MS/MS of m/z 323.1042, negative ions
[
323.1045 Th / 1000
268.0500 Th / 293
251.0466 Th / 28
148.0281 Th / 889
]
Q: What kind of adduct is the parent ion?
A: [M-H]-
Q: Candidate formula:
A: C18H16N2O4
Q: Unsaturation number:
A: 12
Q: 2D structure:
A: O=C(Nc1ccc2oc(=O)[nH]c2c1)c1ccccc1OCC1CC1
Q: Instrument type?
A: Bruker timsTOF Pro 2
Q: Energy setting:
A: stepped 20/40/60 eV
Q: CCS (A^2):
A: 182.2
